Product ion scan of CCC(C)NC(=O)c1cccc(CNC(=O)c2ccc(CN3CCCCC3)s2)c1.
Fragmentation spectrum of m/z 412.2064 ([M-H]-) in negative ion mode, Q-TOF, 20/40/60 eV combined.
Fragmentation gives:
(104.051,0.03) <C7H6N->,(132.045,0.07) <C8H6NO->,(180.085,0.37) <C10H14NS->,(203.118,0.06) <C12H15N2O->,(231.115,1.00) <C13H15N2O2->
(412.207,0.45) <C23H30N3O2S->
